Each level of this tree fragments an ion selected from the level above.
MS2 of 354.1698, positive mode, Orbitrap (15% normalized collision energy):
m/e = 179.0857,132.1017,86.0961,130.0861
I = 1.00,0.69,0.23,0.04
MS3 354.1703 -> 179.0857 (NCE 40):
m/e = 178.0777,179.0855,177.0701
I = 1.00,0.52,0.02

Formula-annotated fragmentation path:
C21H24NO4+ -(C7H13NO4)-> C14H11+
adduct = [M+H]+
formula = C21H23NO4
smiles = CC(C)C(C(=O)O)N(C)C(=O)OCC1c2ccccc2-c2ccccc21
name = Fmoc-N-Me-Val-OH
